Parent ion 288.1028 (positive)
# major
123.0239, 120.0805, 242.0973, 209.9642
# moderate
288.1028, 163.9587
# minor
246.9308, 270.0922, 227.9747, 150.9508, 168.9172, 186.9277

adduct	[M+H]+
neutral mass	287.0958
candidate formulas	C12H13N7S (+0.7 ppm), C16H14FNO3 (-0.9 ppm), C9H14FN7OS (-3.3 ppm); 20 CHNOPSFCl formulas within 5 ppm
formula	C16H14FNO3
diagnostic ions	120.0805 = phenylalanine immonium
smiles	O=C(NC(Cc1ccccc1)C(=O)O)c1ccc(F)cc1
instrument	Orbitrap ID-X
collision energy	15% (normalized)
